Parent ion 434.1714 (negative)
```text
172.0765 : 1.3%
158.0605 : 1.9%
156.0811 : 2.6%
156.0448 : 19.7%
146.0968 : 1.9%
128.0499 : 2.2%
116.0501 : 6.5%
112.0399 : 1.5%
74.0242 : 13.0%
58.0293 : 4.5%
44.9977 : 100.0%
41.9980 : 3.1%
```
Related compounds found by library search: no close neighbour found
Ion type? [M+HCOO]-
State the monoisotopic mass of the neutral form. 389.1739
Predicted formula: C23H23N3O3
Fingerprint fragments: 41.9980 = cyanate
List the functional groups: amide, lactam, benzene ring, indole, morpholine
Give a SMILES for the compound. c1cccc2c1ccn2CC(=O)N1CC(CC2COCC(=O)N2)c2ccccc21
Which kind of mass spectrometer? Orbitrap ID-X
Which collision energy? NCE 60
